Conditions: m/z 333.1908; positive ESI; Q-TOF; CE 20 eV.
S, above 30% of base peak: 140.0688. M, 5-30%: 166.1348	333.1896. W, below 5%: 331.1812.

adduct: [M+H]+
neutral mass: 332.1824
formula: C15H23F3N4O
smiles: C1(c2c[nH]nc2C)CCN(C(=O)C(C)N(C)CC(F)(F)F)CC1
